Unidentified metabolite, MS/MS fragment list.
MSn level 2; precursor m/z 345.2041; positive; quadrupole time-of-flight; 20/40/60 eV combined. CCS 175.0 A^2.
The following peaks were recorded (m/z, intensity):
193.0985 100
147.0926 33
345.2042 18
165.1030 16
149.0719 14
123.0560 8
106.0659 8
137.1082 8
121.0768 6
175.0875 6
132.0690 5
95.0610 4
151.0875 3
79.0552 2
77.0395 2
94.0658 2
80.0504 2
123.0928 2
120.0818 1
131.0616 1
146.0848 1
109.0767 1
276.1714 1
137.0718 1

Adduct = [M+H]+
Formula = C17H24N6O2
Smiles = C(=O)(c1cn(C)nc1C1CCOCC1)N1CCCC(n2ccnn2)C1
